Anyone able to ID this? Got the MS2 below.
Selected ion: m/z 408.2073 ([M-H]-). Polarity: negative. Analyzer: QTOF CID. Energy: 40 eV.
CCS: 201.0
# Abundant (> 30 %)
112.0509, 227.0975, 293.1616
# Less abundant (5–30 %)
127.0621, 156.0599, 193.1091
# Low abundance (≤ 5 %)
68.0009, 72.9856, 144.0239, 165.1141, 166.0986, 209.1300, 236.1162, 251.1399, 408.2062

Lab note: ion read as [M-H]-, so M = 408.2073 + 1.0073 = 409.2146 Da.
Mass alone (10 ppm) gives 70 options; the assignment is C19H31N5O3S, error -0.5 ppm, RDBE 7.
Diagnostic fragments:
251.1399 C13H19N2O3-, loss of C6H11N3S
227.0975 C9H15N4OS-, loss of C10H15NO2
156.0599 C6H10N3S-, loss of C13H20N2O3
Record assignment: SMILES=CC(=O)N1CCC(CCC(=O)N(C)CC(=O)Nc2nnc(CC(C)C)s2)CC1; formula=C19H31N5O3S
